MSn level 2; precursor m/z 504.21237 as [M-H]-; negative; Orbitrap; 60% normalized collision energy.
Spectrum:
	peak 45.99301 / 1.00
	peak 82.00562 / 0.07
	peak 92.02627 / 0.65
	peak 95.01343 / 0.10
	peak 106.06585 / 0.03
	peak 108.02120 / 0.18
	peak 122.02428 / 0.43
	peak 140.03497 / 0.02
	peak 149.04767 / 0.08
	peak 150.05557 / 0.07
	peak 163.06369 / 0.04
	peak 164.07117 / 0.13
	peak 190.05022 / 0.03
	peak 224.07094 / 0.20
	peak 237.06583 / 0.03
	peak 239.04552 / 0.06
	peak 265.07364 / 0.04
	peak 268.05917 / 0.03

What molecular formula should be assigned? C28H31N3O6. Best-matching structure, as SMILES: COC(=O)C1=C(C)NC(C)=C(C(=O)OC2CCCN(Cc3ccccc3)C2)C1c1cccc([N+](=O)[O-])c1. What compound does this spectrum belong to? Benidipine.
